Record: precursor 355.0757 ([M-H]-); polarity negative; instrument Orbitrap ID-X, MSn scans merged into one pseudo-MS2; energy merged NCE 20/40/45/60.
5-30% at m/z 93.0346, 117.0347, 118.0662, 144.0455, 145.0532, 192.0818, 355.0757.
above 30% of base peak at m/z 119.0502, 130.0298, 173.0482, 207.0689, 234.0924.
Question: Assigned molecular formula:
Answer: C18H16N2O4S
Question: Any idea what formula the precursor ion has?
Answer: C18H15N2O4S-
Question: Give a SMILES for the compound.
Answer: CC(=O)NS(=O)(=O)c1ccc(-c2c(-c3ccccc3)noc2C)cc1
